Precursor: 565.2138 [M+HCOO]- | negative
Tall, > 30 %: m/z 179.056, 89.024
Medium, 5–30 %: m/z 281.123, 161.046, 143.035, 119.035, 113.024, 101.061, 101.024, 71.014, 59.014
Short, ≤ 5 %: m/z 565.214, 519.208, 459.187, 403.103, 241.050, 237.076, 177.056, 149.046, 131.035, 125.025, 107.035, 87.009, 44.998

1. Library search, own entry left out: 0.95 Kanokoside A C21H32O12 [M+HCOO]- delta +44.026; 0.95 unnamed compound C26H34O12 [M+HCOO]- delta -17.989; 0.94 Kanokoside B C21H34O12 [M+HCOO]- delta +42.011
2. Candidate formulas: C23H36O13 (0.0 ppm), C13H33F5N10O2S2 (+1.2 ppm), C13H33F4N8O7P (+1.9 ppm), C28H32N4O4S (+2.3 ppm), C27H36O8S (+4.8 ppm); 178 CHNOPSFCl formulas within 5 ppm
3. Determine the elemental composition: C23H36O13
4. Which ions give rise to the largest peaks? 179.056 C6H11O6-, 161.046 C6H9O5-, 119.035 C4H7O4-, 89.024 C3H5O3-, 59.014 C2H3O2-
5. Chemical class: Terpene glycosides
6. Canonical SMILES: OCC1OC(OCC2=COC(OC(=O)CC(C)C)C3C2CC(O)C3(O)COC(C)=O)C(O)C(O)C1O
7. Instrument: Orbitrap ID-X
8. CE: NCE 20%
